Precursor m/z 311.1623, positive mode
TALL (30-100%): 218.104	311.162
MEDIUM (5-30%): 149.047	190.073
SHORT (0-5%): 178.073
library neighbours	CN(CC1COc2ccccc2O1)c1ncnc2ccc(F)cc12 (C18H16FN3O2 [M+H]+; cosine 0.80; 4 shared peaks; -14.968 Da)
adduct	[M+H]+
neutral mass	310.1542
formula	C16H18N6O
smiles	Cn1ncc2c(=O)[nH]c(N3CCC(Nc4ccccc4)C3)nc21
instrument	Bruker timsTOF Pro 2
collision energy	20 eV
ccs	175.4
